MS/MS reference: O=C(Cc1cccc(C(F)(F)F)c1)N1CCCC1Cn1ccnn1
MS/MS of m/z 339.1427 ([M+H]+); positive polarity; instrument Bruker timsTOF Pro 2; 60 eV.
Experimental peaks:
82.066 21
84.081 235
109.046 153
119.029 20
139.036 27
159.042 999
